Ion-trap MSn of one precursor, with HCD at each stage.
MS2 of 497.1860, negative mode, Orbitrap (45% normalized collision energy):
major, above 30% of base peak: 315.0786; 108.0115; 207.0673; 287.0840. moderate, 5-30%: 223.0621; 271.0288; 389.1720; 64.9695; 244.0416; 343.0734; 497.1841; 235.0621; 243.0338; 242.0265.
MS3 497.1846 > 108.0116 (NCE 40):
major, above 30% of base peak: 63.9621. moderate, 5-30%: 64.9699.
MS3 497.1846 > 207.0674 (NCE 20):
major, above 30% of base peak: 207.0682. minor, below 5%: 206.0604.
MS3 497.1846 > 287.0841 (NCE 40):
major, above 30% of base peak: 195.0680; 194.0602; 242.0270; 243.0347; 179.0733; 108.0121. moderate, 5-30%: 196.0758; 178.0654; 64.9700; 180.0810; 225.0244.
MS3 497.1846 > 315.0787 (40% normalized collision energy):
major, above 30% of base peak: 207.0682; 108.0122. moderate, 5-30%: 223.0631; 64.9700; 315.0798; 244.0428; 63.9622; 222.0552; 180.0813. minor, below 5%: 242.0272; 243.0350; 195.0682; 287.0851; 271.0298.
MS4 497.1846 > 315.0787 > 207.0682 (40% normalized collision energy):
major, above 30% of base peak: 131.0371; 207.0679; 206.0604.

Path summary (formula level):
C25H29N4O5S- -(C23H23N3O3)-> C2H6NO2S-
C25H29N4O5S- -(C7H18N2O3S)-> C18H11N2O2-
C25H29N4O5S- -(C6H18N2O2S)-> C19H11N2O3- -(C5H2NO2)-> C14H9NO-
Identify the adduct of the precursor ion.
[M-H]-
Which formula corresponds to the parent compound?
C25H30N4O5S
Structure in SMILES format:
CN(C)S(=O)(=O)c1ccc(C(O)=C2C(=O)C(=O)N(CCN3CCCCC3)C2c2cccnc2)cc1
